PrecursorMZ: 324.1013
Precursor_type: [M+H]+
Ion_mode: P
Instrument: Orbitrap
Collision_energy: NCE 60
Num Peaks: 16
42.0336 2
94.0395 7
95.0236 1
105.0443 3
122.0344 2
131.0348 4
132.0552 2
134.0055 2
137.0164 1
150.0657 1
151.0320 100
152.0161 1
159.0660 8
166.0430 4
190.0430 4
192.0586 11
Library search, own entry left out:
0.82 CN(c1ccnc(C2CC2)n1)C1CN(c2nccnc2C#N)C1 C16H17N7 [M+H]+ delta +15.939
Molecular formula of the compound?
C15H13N7S
Which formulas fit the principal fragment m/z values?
192.0586 C9H10N3S+; 190.0430 C9H8N3S+; 166.0430 C7H8N3S+; 159.0660 C8H7N4+; 131.0348 C6H3N4+; 94.0395 C4H4N3+
Any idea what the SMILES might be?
CN(c1ncnc2ccsc12)C1CN(c2nccnc2C#N)C1
